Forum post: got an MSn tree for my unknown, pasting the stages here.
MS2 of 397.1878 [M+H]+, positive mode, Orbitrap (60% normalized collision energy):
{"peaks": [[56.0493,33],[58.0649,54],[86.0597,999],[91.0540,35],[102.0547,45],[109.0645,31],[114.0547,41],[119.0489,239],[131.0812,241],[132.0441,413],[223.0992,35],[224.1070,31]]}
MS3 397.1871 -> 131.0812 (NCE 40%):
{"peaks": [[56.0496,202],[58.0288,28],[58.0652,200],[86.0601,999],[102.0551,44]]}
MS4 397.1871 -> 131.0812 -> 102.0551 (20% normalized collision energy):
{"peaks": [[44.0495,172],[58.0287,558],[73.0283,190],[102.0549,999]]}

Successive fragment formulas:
C21H25N4O4+ -(C16H14N2O2)-> C5H11N2O2+ -(CH3N)-> C4H8NO2+
Top-ranked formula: C21H24N4O4. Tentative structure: Cc1ccc(C(=O)Nc2cccc(CNC(=O)N3CCOC(C(N)=O)C3)c2)cc1.
